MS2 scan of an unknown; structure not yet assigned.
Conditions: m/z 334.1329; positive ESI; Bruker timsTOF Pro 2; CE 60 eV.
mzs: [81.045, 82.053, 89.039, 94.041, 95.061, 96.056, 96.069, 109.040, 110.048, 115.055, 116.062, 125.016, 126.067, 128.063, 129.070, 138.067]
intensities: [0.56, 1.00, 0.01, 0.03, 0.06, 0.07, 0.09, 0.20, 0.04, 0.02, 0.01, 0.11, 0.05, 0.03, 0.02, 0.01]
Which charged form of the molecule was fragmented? [M+H]+. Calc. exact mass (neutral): 333.1244. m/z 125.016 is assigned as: C7H6Cl+. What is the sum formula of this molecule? C17H20ClN3O2. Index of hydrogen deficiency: 9. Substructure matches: amide; benzene ring; imidazole; aryl chloride. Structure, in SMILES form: Cn1cncc1C(=O)NCC1(c2ccccc2Cl)CCOCC1.
